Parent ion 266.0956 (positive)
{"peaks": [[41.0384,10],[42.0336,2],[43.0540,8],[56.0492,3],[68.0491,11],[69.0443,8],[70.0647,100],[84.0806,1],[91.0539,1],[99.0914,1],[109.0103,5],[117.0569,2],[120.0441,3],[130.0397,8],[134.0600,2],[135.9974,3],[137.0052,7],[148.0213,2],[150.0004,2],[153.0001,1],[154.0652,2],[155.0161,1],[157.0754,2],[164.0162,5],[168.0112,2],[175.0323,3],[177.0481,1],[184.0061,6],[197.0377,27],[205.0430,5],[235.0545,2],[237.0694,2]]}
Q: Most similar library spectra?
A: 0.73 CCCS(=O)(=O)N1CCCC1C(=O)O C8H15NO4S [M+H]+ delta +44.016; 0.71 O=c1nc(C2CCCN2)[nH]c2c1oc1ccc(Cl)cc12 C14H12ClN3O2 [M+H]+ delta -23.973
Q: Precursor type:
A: [M+H]+
Q: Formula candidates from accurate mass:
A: C12H15N3O2S (-0.7 ppm), C12H12F5N (-2.5 ppm), C9H16FN3O3S (-5.0 ppm); 11 CHNOPSFCl formulas within 5 ppm
Q: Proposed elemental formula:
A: C12H15N3O2S
Q: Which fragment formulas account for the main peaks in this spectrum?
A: 197.0377 C8H9N2O2S+; 70.0647 C4H8N+; 68.0491 C4H6N+
Q: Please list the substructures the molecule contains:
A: secondary amine; sulfonamide; benzene ring; pyrrolidine
Q: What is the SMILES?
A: CN(C1=NS(=O)(=O)c2ccccc21)C1CCNC1
Q: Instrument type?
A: Orbitrap ID-X
Q: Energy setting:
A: NCE 60
